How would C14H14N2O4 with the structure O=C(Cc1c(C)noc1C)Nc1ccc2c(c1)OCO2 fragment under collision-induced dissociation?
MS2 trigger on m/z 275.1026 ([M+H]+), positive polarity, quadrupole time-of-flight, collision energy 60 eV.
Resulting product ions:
m/z 78.0338 (179) "C5H4N+"
m/z 79.0180 (96) "C5H3O+"
m/z 80.0133 (431) "C4H2NO+"
m/z 80.0499 (131) "C5H6N+"
m/z 90.0335 (76) "C6H4N+"
m/z 106.0289 (558) "C6H4NO+"
m/z 109.0286 (180) "C6H5O2+"
m/z 136.0398 (1000) "C7H6NO2+"
Ion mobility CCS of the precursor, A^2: 166.1
